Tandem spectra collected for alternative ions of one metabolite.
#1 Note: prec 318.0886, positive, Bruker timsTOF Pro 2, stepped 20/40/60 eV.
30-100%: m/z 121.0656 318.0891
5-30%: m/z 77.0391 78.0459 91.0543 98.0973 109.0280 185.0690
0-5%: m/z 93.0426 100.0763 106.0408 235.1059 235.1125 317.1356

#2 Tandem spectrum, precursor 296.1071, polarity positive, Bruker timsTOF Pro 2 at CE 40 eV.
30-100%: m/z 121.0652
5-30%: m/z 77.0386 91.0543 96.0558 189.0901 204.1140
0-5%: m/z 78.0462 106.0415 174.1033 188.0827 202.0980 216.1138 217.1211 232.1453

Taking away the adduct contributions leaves 295.0994 from 318.0886 as [M+Na]+, 295.0998 from 296.1071 as [M+H]+.
FORMULA	C13H17N3O3S
FRAGMENTS	from the [M+Na]+ precursor, 121.0656 C8H9O+; 91.0543 C7H7+; 78.0459 C6H6+; 77.0391 C6H5+
SMILES	CCn1c(C)nnc1S(=O)(=O)Cc1cccc(OC)c1
